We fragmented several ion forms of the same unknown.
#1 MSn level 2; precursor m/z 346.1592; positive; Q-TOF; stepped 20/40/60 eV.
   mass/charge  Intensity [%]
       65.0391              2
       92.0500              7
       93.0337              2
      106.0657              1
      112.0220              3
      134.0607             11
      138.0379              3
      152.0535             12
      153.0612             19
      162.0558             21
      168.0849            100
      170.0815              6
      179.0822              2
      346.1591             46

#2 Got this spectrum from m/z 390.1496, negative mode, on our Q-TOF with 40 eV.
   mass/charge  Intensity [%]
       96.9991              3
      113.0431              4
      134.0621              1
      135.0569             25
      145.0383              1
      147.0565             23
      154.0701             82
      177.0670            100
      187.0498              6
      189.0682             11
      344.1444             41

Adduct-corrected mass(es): 345.1519 from 346.1592 as [M+H]+, 345.1514 from 390.1496 as [M+HCOO]-.
Q: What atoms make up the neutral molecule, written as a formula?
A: C18H23N3O2S
Q: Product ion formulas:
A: from the [M+H]+ precursor, 168.0849 C9H14NS+, 162.0558 C9H8NO2+, 153.0612 C8H11NS+, 152.0535 C8H10NS+, 134.0607 C8H8NO+
Q: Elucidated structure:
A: CC(=O)Nc1cccc(C(=O)NCCc2nc(C(C)(C)C)cs2)c1
